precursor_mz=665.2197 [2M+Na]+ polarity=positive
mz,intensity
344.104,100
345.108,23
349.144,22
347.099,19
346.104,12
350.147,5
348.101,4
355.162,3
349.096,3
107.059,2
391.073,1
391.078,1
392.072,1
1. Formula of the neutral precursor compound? C15H19N3O3S
2. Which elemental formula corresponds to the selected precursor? C30H38N6NaO6S2+
3. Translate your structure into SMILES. c1ccc2c(c1S(=O)(=O)Nc1nnc(CCC)o1)CCCC2
4. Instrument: Bruker timsTOF Pro 2
5. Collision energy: 40 eV
6. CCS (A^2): 261.7
